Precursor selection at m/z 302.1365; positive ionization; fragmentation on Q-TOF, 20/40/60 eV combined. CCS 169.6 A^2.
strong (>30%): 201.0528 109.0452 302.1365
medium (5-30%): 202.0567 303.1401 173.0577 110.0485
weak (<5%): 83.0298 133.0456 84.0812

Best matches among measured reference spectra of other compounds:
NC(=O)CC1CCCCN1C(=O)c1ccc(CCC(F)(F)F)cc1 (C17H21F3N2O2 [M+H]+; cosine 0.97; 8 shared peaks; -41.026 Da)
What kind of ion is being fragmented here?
[M+H]+
Neutral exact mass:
301.1290
Deduce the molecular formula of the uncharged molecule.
C15H18F3NO2
Top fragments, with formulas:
201.0528 C10H8F3O+, 173.0577 C9H8F3+
Q: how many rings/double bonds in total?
6
Candidate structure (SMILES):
O=C(c1ccc(CCC(F)(F)F)cc1)N1CCC(CO)C1
